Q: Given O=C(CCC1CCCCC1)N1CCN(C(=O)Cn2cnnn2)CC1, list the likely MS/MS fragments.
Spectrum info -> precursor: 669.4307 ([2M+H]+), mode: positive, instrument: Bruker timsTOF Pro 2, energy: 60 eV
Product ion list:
79.054=73 C6H7+; 83.060=87 C4H7N2+; 85.076=463 C4H9N2+; 93.070=125 C7H9+; 99.092=129 C5H11N2+; 111.093=45 C6H11N2+; 112.087=229; 121.102=476 C9H13+; 127.088=101 C6H11N2O+; 141.114=618;
152.082=62; 169.109=999; 223.181=75 C13H23N2O+; 250.192=85
CCS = 252.6
